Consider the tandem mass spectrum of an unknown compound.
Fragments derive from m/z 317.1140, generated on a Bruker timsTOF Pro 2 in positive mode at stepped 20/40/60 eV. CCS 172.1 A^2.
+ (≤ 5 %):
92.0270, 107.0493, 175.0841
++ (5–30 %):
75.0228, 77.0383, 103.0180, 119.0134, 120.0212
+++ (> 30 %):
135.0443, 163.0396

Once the [M+H]+ adduct is accounted for, M = 317.1140 - 1.0073 = 316.1067 Da.
Mass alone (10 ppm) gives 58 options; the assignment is C16H16N2O5, error +2.5 ppm, RDBE 10.
Fragment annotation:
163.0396 C9H7O3+, loss of C7H10N2O2
135.0443 C8H7O2+, loss of C8H10N2O3
120.0212 C7H4O2+, loss of C9H13N2O3
119.0134 C7H3O2+, loss of C9H14N2O3
103.0180 C7H3O+, loss of C9H14N2O4
77.0383 C6H5+, loss of C10H12N2O5; phenyl
75.0228 C6H3+, loss of C10H14N2O5
Best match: COC(=O)c1cccc(C(=O)N(C2CC2)C2CC(=O)NC2=O)c1 [C16H16N2O5]
